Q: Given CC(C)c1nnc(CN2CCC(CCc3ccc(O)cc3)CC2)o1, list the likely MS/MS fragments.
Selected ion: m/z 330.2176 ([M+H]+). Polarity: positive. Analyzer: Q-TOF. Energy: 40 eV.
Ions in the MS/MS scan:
70.065 0.09 "C4H8N+"
98.096 0.02 "C6H12N+"
107.049 1.00 "C7H7O+"
110.097 0.02 "C7H12N+"
112.112 0.19 "C7H14N+"
133.064 0.02 "C9H9O+"
218.154 0.90 "C14H20NO+"
